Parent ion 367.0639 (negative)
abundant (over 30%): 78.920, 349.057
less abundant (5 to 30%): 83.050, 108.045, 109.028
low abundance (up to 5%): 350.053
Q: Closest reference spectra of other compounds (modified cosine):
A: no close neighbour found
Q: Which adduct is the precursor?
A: [M-H]-
Q: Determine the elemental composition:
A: C16H21BrN2O3
Q: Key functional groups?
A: carboxylic acid, amide, aniline nitrogen, benzene ring, pyrrolidine, aryl bromide
Q: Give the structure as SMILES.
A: CC(C)(CC(=O)NC1CCN(c2ccccc2Br)C1)C(=O)O
Q: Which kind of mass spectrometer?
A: Bruker timsTOF Pro 2
Q: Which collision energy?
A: 40 eV
Q: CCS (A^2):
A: 177.1
